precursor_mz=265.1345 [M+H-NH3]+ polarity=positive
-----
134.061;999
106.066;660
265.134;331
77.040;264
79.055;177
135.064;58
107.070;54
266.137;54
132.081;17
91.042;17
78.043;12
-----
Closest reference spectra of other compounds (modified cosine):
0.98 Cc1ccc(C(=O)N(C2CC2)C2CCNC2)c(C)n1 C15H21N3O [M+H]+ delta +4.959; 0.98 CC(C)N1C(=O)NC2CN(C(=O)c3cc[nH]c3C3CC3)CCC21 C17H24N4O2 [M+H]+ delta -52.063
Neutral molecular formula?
C17H19N3O
Which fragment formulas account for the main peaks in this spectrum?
134.061 C8H8NO+; 106.066 C7H8N+; 79.055 C6H7+; 77.040 C6H5+
Output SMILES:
Cc1ccc(C(=O)NC2Cc3ccccc3C2N)c(C)n1
Instrument:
Bruker timsTOF Pro 2
Which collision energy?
20/40/60 eV combined
